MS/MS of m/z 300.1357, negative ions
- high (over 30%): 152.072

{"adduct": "[M-H]-", "neutral_mass": "301.1426", "formula": "C16H19N3O3", "precursor_ion": "C16H18N3O3-", "fragments": "152.072 C8H10NO2-", "groups": "amide; imide; pyridine", "smiles": "O=C(CCN1C(=O)C2CCCCC2C1=O)Nc1ccncc1", "instrument": "Bruker timsTOF Pro 2", "collision_energy": "40 eV", "ccs": "168.9"}
